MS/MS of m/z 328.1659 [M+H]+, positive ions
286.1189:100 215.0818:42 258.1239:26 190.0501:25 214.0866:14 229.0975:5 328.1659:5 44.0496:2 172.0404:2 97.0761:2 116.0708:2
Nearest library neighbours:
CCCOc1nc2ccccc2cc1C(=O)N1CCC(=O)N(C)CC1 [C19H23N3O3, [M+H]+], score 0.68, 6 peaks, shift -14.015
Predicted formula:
C18H21N3O3
Compound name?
4-(2-propoxyquinoline-3-carbonyl)-1,4-diazepan-2-one
Report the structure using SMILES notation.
CCCOc1nc2ccccc2cc1C(=O)N1CCCNC(=O)C1
Instrument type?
Orbitrap ID-X
CE:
20% (normalized)
